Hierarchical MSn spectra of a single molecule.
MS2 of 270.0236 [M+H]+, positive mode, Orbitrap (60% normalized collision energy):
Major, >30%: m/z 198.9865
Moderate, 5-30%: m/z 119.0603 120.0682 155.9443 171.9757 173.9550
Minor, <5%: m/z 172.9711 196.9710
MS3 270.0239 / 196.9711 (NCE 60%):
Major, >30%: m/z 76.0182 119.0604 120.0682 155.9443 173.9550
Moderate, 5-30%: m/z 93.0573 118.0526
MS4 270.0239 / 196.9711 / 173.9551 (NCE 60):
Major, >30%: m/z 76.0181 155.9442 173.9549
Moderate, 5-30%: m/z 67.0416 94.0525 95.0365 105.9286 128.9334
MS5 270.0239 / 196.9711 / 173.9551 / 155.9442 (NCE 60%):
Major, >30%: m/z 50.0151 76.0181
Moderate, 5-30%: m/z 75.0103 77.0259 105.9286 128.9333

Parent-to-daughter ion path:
C10H13BrN3O+, minus C3H7NO gives C7H6BrN2+
Neutral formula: C10H12BrN3O. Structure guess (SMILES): CC1C(=O)NCCN1c1ccc(Br)cn1.
